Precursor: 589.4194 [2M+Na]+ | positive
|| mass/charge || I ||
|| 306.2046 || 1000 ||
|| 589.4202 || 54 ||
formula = C16H29NO3
instrument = Bruker timsTOF Pro 2
collision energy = 20 eV
ccs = 251.8
